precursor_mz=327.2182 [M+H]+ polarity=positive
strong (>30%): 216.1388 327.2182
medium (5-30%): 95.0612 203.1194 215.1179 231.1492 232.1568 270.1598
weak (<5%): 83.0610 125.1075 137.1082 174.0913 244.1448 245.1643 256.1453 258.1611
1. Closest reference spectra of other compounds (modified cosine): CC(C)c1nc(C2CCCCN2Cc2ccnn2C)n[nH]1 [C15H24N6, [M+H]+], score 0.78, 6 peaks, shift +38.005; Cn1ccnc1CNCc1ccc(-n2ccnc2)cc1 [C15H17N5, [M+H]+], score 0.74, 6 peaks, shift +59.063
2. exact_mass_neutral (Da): 326.2107
3. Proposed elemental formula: C19H26N4O
4. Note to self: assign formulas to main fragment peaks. 232.1568 C14H20N2O+, 231.1492 C14H19N2O+, 216.1388 C14H18NO+, 215.1179 C13H15N2O+, 95.0612 C5H7N2+
5. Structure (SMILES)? COc1cccc(C2C(NCc3nccn3C)CCN2C2CC2)c1
6. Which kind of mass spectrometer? Bruker timsTOF Pro 2
7. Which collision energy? 20 eV
8. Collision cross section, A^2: 177.1
